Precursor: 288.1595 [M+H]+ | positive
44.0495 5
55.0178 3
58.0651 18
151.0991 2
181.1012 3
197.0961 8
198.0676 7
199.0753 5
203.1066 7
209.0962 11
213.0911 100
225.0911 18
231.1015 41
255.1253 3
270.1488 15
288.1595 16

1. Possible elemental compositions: C17H21NO3 (+0.3 ppm), C7H19F2N7O3 (+1.7 ppm), C12H21F4NO2 (+4.8 ppm); 11 CHNOPSFCl formulas within 5 ppm
2. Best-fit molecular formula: C17H21NO3
3. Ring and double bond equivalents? 8
4. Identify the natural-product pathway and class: Alkaloids; Tyrosine alkaloids; Amarylidaceae alkaloids
5. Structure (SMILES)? COc1ccc2c3c1OC1CC(O)C=CC31CCN(C)C2
6. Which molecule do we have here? galanthamine
7. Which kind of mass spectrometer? Orbitrap ID-X
8. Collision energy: 30% (normalized)
